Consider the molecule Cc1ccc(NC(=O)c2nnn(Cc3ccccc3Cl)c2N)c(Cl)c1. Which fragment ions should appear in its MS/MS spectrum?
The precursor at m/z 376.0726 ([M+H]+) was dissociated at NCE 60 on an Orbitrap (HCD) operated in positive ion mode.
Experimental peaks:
MEDIUM (5-30%): 117.0569 [C8H7N+]; 137.0149; 140.0259 [C7H7ClN+]; 144.0679; 152.0258 [C8H7ClN+]; 162.0104; 179.0370 | LARGE (30-100%): 125.0149 [C7H6Cl+]
